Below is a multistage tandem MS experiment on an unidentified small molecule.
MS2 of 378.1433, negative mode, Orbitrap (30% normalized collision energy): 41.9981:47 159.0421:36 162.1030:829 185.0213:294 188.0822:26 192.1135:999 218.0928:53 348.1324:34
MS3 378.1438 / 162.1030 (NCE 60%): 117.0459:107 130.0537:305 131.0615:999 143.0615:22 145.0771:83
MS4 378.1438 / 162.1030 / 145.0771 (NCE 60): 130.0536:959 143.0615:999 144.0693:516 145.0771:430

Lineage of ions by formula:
C19H19F3N3O2-, minus C10H7F3O2 gives C9H12N3-, minus H3N gives C9H9N2-
1. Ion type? [M-H]-
2. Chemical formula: C19H20F3N3O2
3. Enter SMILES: O=C(Cc1ccc(C(F)(F)F)cc1)N1CCc2[nH]cnc2C12CCOCC2
